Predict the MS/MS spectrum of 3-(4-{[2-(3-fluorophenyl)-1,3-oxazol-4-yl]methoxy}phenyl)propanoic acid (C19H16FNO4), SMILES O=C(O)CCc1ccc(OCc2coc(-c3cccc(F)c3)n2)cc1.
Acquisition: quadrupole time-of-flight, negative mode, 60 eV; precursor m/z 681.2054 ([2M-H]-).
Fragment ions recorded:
[119.049, 4.5]; [119.052, 10.8]; [120.060, 100.0]; [138.035, 8.0]; [340.099, 35.5]
Ion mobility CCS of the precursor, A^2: 241.4
